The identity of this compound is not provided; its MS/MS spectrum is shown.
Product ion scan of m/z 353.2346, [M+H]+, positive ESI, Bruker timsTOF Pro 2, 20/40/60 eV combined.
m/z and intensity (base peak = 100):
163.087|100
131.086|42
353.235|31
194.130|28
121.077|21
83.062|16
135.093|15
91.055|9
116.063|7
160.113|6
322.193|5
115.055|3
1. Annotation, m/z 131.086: C10H11+
2. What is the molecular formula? C21H28N4O
3. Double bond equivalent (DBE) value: 10
4. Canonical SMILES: CN1C(=O)CCC(CNCc2cccc(C3CC3)c2)C1c1nccn1C
